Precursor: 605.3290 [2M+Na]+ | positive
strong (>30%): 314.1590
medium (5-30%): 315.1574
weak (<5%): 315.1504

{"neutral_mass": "291.1695", "formula": "C14H21N5O2", "fragments": "314.1590 C14H21N5NaO2+", "instrument": "Bruker timsTOF Pro 2", "collision_energy": "stepped 20/40/60 eV", "ccs": "260.3"}
